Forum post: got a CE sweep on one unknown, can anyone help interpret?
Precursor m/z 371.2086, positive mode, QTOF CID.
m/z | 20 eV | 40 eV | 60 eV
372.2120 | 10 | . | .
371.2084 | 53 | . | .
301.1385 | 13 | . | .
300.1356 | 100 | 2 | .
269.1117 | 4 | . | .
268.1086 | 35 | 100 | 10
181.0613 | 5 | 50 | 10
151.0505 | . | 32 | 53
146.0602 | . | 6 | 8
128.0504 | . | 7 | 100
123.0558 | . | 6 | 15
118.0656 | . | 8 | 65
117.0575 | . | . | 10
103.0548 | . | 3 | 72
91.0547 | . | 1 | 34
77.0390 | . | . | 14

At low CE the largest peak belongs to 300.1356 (C16H18N3O3+); by high CE, 128.0504 (C9H6N+) is largest.
Give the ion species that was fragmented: [M+H]+. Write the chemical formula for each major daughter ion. 300.1356 C16H18N3O3+; 268.1086 C15H14N3O2+; 181.0613 C8H9N2O3+; 151.0505 C7H7N2O2+; 128.0504 C9H6N+; 123.0558 C6H7N2O+; 118.0656 C8H8N+; 103.0548 C8H7+. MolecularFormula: C20H26N4O3. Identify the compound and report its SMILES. COCCn1nc(C(=O)NCC(c2ccccc2)N2CCCC2)ccc1=O.
